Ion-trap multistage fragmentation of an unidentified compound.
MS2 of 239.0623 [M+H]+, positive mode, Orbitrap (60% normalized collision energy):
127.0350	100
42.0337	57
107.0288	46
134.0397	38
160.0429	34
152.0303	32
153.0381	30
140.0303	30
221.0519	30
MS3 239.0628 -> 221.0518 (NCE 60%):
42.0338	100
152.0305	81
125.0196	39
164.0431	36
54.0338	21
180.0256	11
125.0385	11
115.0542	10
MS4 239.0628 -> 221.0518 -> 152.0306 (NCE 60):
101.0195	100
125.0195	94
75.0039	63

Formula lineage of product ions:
C11H9F2N2O2+ -(H2O)-> C11H7F2N2O+
1. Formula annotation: C11H8F2N2O2
2. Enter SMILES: Cn1cc(C(=O)O)c(-c2ccc(F)cc2F)n1
